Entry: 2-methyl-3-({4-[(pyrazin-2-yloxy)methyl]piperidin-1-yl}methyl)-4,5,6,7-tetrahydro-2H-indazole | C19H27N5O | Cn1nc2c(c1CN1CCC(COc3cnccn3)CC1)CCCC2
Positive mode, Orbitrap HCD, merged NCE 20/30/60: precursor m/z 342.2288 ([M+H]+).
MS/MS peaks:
121.076 6
149.107 100
246.197 17
342.229 38
